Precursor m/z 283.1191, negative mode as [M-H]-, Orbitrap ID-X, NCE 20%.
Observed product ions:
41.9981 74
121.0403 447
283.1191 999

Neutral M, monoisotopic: 284.1273. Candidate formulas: C12H20ClF3N2 (-1.2 ppm), C11H21FO7 (-2.7 ppm), C15H16N4O2 (-3.3 ppm), C8H21FN6S2 (+3.7 ppm); 13 CHNOPSFCl formulas within 5 ppm. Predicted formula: C15H16N4O2. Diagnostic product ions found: 41.9981 = cyanate. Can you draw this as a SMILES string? CC(CNC(=O)c1cccnc1)NC(=O)c1cccnc1. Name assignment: Nicaraven.
